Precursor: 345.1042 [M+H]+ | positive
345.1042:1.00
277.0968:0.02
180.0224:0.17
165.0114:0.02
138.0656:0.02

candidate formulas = C12H16N4O8 (+0.3 ppm), C15H18ClF5O (+0.8 ppm), C18H14F2N2O3 (-0.9 ppm), C10H16ClF3N6O2 (-1.8 ppm), C21H16N2OS (-4.1 ppm); 50 CHNOPSFCl formulas within 5 ppm
formula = C18H14F2N2O3
name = N-[3-(difluoromethoxy)phenyl]-6-methoxyquinoline-4-carboxamide
smiles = COc1ccc2nccc(C(=O)Nc3cccc(OC(F)F)c3)c2c1
instrument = Orbitrap ID-X
collision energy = NCE 20%
